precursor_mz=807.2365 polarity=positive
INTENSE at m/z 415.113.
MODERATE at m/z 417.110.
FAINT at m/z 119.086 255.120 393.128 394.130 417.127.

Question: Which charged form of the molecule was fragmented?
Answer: [2M+Na]+
Question: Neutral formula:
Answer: C19H24N2O3S2
Question: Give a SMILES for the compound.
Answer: Cc1ccc(S(=O)(=O)N2CCCCC2)cc1NC(=O)CCc1ccsc1
Question: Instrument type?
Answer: Bruker timsTOF Pro 2
Question: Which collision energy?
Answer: 60 eV
Question: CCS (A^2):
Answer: 273.9
